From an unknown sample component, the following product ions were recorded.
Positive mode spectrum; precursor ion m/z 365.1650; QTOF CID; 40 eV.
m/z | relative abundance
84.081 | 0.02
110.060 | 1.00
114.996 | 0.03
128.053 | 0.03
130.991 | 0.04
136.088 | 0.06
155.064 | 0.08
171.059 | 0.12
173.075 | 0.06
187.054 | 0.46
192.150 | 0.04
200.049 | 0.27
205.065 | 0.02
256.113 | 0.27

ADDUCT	[M+H]+
FORMULA	C17H24N4O3S
SMILES	Cc1ncccc1OC1CCN(S(=O)(=O)c2cn(CC(C)C)cn2)C1
